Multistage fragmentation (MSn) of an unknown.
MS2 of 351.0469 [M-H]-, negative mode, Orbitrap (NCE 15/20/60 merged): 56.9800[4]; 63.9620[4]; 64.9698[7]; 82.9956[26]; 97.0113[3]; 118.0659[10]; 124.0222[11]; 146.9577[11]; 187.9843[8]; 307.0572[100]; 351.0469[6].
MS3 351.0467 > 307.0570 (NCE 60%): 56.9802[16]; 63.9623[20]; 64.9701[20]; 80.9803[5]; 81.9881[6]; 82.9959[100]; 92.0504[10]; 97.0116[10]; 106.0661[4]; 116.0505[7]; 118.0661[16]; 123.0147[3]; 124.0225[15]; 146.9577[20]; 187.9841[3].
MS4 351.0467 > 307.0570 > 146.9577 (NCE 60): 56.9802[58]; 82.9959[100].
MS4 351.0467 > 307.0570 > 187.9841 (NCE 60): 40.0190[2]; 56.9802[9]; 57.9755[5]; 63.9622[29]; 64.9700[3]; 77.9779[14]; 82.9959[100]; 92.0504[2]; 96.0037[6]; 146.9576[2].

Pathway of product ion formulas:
C15H15N2O4S2- -(CO2)-> C14H15N2O2S2- -(C10H12N2)-> C4H3O2S2-
C15H15N2O4S2- -(CO2)-> C14H15N2O2S2- -(C8H9N)-> C6H6NO2S2-
Elemental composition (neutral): C15H16N2O4S2. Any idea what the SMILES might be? O=C(O)c1cc(S(=O)(=O)N2CCN(c3ccccc3)CC2)cs1.
